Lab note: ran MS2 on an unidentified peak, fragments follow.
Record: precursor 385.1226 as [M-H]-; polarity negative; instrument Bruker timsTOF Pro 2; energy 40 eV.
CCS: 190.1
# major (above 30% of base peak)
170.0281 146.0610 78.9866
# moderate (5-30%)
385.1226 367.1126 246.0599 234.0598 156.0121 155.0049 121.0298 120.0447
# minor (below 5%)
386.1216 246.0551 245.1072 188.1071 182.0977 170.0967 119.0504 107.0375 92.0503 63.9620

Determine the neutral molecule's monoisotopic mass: 386.1300. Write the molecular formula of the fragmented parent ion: C20H21N2O4S-. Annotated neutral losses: H2O (water) to 367.1126. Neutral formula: C20H22N2O4S. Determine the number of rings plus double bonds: 11. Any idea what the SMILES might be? CS(=O)(=O)c1ccccc1NC(=O)C1CCCN(C(=O)c2ccccc2)C1.
